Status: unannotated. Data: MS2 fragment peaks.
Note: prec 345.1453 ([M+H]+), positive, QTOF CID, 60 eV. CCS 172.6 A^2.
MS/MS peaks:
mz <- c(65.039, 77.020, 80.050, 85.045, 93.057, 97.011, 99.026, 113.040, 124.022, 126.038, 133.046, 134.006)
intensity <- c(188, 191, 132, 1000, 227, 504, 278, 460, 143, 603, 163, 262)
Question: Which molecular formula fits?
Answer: C16H22F2N2O2S
Question: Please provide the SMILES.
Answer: CC1(C(F)F)CC1C(=O)NCC(c1cccs1)N1CCOCC1
